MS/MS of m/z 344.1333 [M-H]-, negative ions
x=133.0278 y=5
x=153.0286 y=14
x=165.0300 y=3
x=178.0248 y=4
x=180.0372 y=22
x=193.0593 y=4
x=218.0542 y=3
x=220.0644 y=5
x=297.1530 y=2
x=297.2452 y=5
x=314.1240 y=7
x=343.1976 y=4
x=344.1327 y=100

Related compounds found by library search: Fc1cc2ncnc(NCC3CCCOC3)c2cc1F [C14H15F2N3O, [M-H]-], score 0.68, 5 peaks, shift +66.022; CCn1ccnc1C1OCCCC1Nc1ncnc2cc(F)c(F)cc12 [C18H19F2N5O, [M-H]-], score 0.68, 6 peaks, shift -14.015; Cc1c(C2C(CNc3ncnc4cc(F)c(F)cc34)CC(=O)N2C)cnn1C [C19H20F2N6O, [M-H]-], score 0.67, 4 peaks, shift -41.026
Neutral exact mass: 345.1401
Neutral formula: C17H17F2N5O
Write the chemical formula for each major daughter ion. 314.1240 C16H14F2N5-, 193.0593 C10H7F2N2-, 180.0372 C8H4F2N3-, 178.0248 C8H2F2N3-
Which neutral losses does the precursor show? CH2O (formaldehyde) to 314.1240
Tentative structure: CCn1ccnc1C1OCCC1Nc1ncnc2cc(F)c(F)cc12
Which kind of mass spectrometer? Bruker timsTOF Pro 2
Collision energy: stepped 20/40/60 eV
Collision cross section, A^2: 188.7
